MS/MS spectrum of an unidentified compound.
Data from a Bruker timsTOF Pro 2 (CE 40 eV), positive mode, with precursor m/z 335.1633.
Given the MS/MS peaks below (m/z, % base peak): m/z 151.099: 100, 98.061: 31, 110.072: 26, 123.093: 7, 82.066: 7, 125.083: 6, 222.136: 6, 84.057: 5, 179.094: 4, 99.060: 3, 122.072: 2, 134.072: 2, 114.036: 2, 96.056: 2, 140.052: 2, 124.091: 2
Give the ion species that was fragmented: [M+H]+
Neutral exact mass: 334.1554
Best-matching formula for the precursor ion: C15H20FN6O2+
Main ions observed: 98.061 C5H8NO+, 84.057 C3H6N3+, 82.066 C5H8N+
m/z 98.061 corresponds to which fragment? C5H8NO+
Anyone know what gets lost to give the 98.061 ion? C10H12FN5O
Neutral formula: C15H19FN6O2
How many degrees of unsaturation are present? 9
Notes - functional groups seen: amide, tertiary amine, pyridine, aryl fluoride
Candidate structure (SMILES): Cc1nnc2n1CC(C(=O)NCCOc1ncccc1F)N(C)C2
